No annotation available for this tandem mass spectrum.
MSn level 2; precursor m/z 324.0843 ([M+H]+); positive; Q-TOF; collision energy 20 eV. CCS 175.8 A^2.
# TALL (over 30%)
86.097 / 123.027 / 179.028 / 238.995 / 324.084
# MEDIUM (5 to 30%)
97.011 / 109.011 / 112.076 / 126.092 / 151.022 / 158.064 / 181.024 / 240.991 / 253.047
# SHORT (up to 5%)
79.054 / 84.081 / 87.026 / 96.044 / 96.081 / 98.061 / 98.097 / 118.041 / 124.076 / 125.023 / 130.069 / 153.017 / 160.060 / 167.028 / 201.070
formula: C14H17N3O2S2
name: N-cyclopropyl-N-ethyl-2-({5-[(thiophen-2-yl)methyl]-1,3,4-oxadiazol-2-yl}sulfanyl)acetamide
smiles: CCN(C(=O)CSc1nnc(Cc2cccs2)o1)C1CC1
